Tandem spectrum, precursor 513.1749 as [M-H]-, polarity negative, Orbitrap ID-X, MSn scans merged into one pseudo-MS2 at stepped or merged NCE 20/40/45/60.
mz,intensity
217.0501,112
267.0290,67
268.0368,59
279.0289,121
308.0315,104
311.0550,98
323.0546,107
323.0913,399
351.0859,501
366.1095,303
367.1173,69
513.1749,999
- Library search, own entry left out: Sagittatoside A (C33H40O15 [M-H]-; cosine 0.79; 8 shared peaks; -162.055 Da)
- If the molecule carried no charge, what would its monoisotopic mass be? 514.1839
- Which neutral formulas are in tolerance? C17H32Cl2N8O6 (0.0 ppm), C21H31FN6O4S2 (-2.0 ppm), C27H30O10 (-3.3 ppm), C16H35FN2O13S (-4.3 ppm), C22H27FN10S2 (-4.6 ppm); 224 CHNOPSFCl formulas within 5 ppm
- What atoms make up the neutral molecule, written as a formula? C27H30O10
- Ion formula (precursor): C27H29O10-
- Compound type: Flavonoids / Flavonoid glycosides
- Natural-product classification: Shikimates and Phenylpropanoids; Flavonoids
- Propose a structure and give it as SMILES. COc1ccc(-c2oc3c(CC=C(C)C)c(O)cc(O)c3c(=O)c2OC2OC(C)C(O)C(O)C2O)cc1
- Assigned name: Baohuoside I
- Most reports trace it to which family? Berberidaceae
